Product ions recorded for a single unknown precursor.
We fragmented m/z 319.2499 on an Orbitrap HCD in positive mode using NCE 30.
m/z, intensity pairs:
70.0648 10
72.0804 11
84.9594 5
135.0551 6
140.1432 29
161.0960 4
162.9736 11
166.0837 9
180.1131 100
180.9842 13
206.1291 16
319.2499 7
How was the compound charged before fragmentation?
[M+H]+
Monoisotopic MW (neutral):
318.2420
What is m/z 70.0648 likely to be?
C4H8N+
Give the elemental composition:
C18H30N4O
Rings/DBs:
6
Please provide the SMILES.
C12(CCC1)CN(C(=O)Nc1cc(C(C)(C)C)nn1C)CCC2C
